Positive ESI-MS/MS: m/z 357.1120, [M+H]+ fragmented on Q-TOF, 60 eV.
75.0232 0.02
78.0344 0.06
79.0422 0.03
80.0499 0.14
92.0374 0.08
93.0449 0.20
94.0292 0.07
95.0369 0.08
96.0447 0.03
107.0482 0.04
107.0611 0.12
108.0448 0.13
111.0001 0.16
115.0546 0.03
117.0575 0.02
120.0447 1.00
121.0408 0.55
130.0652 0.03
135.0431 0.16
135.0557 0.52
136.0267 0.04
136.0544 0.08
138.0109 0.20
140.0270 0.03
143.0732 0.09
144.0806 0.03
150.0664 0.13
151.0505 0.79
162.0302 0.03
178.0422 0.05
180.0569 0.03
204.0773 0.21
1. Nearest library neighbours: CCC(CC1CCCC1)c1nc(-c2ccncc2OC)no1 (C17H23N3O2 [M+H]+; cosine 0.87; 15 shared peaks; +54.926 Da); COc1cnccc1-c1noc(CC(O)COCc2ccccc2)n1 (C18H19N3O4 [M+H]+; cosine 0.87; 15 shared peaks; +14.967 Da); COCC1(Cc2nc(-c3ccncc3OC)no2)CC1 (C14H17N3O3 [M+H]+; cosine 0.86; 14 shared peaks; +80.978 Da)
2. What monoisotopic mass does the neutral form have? 356.1040
3. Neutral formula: C18H17ClN4O2
4. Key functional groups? methoxy, aniline nitrogen, benzene ring, pyridine, pyrrolidine, aryl chloride
5. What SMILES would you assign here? COc1cnccc1-c1noc(C2CCN(c3ccccc3Cl)C2)n1
